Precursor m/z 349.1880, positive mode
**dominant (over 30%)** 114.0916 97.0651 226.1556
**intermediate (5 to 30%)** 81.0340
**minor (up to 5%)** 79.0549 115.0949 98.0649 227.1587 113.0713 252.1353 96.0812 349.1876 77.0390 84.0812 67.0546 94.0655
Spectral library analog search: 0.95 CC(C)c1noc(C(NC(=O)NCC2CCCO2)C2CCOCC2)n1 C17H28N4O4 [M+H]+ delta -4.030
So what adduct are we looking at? [M+H]+
State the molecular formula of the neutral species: C17H24N4O4
PRECURSOR_FORMULA: C17H25N4O4+
What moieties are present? urea, furan
SMILES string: CC(C)c1noc(C(NC(=O)NCc2ccoc2)C2CCOCC2)n1
Which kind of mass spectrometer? Bruker timsTOF Pro 2
Which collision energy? stepped 20/40/60 eV
Collision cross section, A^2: 181.6
